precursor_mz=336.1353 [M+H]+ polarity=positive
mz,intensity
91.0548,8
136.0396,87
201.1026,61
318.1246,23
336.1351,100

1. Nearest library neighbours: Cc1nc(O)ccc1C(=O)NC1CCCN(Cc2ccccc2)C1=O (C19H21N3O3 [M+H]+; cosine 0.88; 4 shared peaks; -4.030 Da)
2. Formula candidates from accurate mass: C16H18FN3O4 (-0.3 ppm), C11H19ClFN7O2 (+2.2 ppm), C19H17N3O3 (+3.1 ppm), C12H25F3NO2PS (-4.6 ppm), C9H18ClF4N7 (+9.5 ppm); 59 CHNOPSFCl formulas within 10 ppm
3. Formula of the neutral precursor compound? C19H17N3O3
4. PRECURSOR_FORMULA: C19H18N3O3+
5. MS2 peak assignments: 318.1246 C19H16N3O2+; 201.1026 C12H13N2O+; 136.0396 C7H6NO2+
6. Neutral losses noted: H2O (water) to 318.1246
7. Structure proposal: Cc1ccc(C(=O)Nc2cccn(Cc3ccccc3)c2=O)c(=O)[nH]1
8. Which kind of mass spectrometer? Bruker timsTOF Pro 2
9. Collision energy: 20 eV
10. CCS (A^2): 180.1
